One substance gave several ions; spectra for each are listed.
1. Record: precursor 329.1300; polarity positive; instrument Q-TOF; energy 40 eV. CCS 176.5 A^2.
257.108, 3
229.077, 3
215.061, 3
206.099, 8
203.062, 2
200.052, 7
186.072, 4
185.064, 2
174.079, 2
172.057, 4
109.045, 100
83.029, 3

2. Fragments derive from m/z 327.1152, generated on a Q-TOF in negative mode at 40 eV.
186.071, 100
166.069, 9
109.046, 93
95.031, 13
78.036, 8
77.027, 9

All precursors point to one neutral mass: 328.1227 from 329.1300 as [M+H]+, 328.1225 from 327.1152 as [M-H]-.
- Suggest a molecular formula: C18H17FN2O3
- List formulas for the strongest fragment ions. from the [M-H]- precursor, 186.071 C12H9FN-; 166.069 C9H9FNO-; 109.046 C7H6F-; 95.031 C6H4F-; 77.027 C5H3N-
- 2D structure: O=C(O)c1cc(C(=O)N(Cc2ccccc2F)CC2CC2)ccn1
